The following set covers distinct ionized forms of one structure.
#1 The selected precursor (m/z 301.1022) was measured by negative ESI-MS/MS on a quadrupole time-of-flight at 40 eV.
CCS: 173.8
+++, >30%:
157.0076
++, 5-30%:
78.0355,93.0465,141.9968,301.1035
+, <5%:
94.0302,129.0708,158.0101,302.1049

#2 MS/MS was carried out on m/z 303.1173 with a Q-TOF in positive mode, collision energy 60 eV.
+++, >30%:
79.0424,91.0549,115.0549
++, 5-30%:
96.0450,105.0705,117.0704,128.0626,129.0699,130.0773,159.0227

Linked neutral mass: 302.1095 from 301.1022 as [M-H]-; 302.1100 from 303.1173 as [M+H]+
Molecular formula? C16H18N2O2S
Determine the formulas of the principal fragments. from the [M+H]+ precursor, 128.0626 C10H8+, 117.0704 C9H9+, 115.0549 C9H7+, 91.0549 C7H7+, 79.0424 C5H5N+
Assigned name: N-[(2-methyl-2,3-dihydro-1H-inden-2-yl)methyl]pyridine-3-sulfonamide
Resolved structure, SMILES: N(CC1(C)Cc2ccccc2C1)S(=O)(=O)c1cccnc1
